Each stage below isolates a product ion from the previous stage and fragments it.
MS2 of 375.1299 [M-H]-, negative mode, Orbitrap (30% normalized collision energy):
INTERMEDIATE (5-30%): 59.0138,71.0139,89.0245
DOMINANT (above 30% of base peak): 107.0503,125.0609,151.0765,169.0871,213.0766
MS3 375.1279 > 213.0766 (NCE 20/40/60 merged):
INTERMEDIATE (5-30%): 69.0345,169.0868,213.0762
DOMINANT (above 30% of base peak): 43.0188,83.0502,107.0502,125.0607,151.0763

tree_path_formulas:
C16H23O10- -(C6H10O5)-> C10H13O5-
FORMULA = C16H24O10
NP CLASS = Terpenoids > Monoterpenoids > Iridoids monoterpenoids
SMILES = CC1(O)CCC2C(C(=O)O)=COC(OC3OC(CO)C(O)C(O)C3O)C21
NAME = Mussaenosidic acid
REPORTED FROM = Cistanche tubulosa, Cistanche phelypaea and 14 more
